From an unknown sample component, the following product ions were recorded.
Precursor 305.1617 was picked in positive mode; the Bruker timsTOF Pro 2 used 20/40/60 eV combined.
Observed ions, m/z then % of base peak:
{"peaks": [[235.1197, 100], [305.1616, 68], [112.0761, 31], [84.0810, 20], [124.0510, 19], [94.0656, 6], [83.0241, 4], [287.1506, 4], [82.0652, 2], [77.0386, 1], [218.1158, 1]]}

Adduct [M+H]+ -> M = 305.1617 - 1.0073 = 304.1544 Da
Searched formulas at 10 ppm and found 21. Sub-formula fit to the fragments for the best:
C12H21FN4O4 -0.9 ppm, 99%
C15H20N4O3 +2.9 ppm, 100%
C9H21N8O2P +6.3 ppm, 100%
Result: C15H20N4O3 (+2.9 ppm, RDBE 8). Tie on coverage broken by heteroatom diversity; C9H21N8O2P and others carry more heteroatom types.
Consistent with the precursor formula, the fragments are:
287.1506 C15H19N4O2+, loss of water (H2O)
235.1197 C11H15N4O2+, loss of C4H6O
124.0510 C5H6N3O+, loss of C10H15NO2
112.0761 C6H10NO+, loss of C9H11N3O2
94.0656 C6H8N+, loss of C9H13N3O3
84.0810 C5H10N+, loss of C10H11N3O3; tetrahydropyridinium (piperidine type)
83.0241 C3H3N2O+, loss of C12H18N2O2
Substructures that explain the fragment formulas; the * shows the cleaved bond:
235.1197 *N1CCC(c2nc(-c3coc(C)n3)no2)CC1
84.0810 *C1CCN(*)CC1
Spectrum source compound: C(C)(C)C(=O)N1CCC(c2nc(-c3coc(C)n3)no2)CC1, C15H20N4O3.
